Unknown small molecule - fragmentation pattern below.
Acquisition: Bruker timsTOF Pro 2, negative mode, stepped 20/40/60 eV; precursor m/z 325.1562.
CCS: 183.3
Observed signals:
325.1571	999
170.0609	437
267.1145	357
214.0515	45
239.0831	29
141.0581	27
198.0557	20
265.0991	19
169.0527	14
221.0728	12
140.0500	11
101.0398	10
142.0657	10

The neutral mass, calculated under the [M-H]- assumption, is 325.1562 + 1.0073 = 326.1635 Da.
The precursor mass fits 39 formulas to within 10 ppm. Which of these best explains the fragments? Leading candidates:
C19H22N2O3 +1.3 ppm, 100%
C13H23N6O2P +4.5 ppm, 99%
C12H19FN8O2 +6.1 ppm, 99%
C17H21F3N2O +8.8 ppm, 99%
Candidate C19H22N2O3 preferred (+1.3 ppm, RDBE 10); candidates such as C13H23N6O2P achieve the same coverage only with more heteroatom kinds.
The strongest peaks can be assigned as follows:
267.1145 C16H15N2O2-, loss of C3H6O
214.0515 C12H8NO3-, loss of C7H13N
170.0609 C11H8NO-, loss of C8H13NO2
It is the C19H22N2O3 compound drawn as CC(C)(O)C1CCCN1C(=O)c1ccc(-c2ccccc2)[nH]c1=O.
